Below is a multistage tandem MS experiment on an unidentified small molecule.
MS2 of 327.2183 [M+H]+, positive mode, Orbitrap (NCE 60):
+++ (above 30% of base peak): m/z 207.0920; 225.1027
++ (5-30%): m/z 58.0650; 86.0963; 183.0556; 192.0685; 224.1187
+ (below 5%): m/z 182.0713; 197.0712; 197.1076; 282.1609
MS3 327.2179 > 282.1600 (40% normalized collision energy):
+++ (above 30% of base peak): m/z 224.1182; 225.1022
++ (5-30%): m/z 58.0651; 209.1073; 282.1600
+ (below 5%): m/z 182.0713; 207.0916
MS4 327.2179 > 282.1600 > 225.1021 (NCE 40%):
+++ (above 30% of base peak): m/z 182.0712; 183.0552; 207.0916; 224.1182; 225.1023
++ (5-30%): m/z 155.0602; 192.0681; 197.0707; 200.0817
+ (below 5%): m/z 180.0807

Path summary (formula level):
C19H27N4O+ -(C2H7N)-> C17H20N3O+ -(C3H7N)-> C14H13N2O+
{"formula": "C19H26N4O", "smiles": "CN(C)CCCNC(=O)c1ccccc1-c1n[nH]c2c1CCCC2", "name": "N-(3-(dimethylamino)propyl)-2-(4,5,6,7-tetrahydro-2H-indazol-3-yl)benzamide"}
